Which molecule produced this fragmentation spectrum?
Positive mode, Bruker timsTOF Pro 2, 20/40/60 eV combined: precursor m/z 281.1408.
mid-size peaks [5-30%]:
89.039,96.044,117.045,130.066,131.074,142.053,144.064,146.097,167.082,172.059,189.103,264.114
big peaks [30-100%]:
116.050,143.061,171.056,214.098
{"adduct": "[M+H]+", "formula": "C16H16N4O", "smiles": "O=C(NCCn1cccc1)c1cccc(-n2cccn2)c1"}
